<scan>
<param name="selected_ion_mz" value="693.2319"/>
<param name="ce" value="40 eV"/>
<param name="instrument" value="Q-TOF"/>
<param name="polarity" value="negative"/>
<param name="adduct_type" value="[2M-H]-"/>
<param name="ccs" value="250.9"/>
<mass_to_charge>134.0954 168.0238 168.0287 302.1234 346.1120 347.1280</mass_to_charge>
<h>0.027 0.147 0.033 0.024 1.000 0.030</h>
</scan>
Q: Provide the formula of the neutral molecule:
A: C18H21NO4S
Q: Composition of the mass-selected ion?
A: C36H41N2O8S2-
Q: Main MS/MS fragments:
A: 346.1120 C18H20NO4S-, 168.0238 C8H8O2S-
Q: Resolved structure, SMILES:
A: Cc1ccc(C)c(N(C)S(=O)(=O)c2ccc(CCC(=O)O)cc2)c1
